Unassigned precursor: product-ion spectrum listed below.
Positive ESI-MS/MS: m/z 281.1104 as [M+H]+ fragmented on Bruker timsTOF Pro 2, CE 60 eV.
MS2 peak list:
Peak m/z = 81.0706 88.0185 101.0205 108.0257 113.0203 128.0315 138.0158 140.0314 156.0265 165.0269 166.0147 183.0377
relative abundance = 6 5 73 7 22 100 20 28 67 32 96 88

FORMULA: C14H14F2N2O2
SMILES: O=c1c2cc(F)c(F)cc2ncn1CC1(O)CCCC1
